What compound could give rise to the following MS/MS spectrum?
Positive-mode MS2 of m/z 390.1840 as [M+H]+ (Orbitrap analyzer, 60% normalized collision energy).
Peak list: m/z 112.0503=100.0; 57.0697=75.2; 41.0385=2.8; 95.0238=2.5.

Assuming [M+H]+, subtracting the adduct gives 390.1840 - 1.0073 = 389.1767 Da for the neutral.
Of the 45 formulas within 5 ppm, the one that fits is C17H25F2N3O5 (+1.3 ppm, RDBE 6).
My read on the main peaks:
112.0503 C4H6N3O+, loss of C13H20F2O4
57.0697 C4H9+, loss of C13H17F2N3O5; butyl cation
The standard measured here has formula C17H25F2N3O5 and structure CCCC(CCC)C(=O)Nc1ccn(C2OC(CO)C(O)C2(F)F)c(=O)n1.
